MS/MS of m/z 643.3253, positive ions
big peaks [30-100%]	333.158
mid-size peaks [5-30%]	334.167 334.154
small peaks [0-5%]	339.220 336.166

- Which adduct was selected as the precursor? [2M+Na]+
- Formula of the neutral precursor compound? C19H22N2O2
- MS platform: Bruker timsTOF Pro 2
- CE: 40 eV
- Collision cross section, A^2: 258.5
